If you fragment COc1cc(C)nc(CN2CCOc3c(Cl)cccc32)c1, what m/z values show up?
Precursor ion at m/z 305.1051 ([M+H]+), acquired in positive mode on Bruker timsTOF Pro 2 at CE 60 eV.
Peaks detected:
S [>30%]	94.066 [C6H8N+] / 108.082 [C7H10N+] / 137.084 / 154.006 [C7H5ClNO+]
M [5-30%]	93.058 [C6H7N+] / 106.066 [C7H8N+] / 107.074 [C7H9N+] / 136.076 [C8H10NO+]
Ion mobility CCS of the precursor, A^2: 170.1
